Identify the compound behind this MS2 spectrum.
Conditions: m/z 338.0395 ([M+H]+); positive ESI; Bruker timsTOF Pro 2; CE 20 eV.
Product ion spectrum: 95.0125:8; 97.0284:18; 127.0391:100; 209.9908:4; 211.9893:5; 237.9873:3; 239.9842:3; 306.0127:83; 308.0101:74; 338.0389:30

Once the [M+H]+ adduct is accounted for, M = 338.0395 - 1.0073 = 337.0322 Da.
Elemental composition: C15H16BrNO3, +2.6 ppm, RDBE 8.
Explained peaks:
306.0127 C14H13BrNO2+, loss of methanol (CH4O)
237.9873 C10H9BrNO+, loss of C5H8O2
209.9908 C9H9BrN+, loss of C6H8O3
127.0391 C6H7O3+, loss of C9H10BrN
97.0284 C5H5O2+, loss of C10H12BrNO
95.0125 C5H3O2+, loss of C10H14BrNO
Rough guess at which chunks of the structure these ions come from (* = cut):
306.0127 *C(=O)C1(C(=O)N2CCc3cccc(Br)c3C2)CC1
237.9873 *C(=O)N1CCc2cccc(Br)c2C1
209.9908 *N1CCc2cccc(Br)c2C1
127.0391 *C(=O)C1(C(=O)OC)CC1
This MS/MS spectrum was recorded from COC(=O)C1(C(=O)N2CCc3cccc(Br)c3C2)CC1, which has the formula C15H16BrNO3.
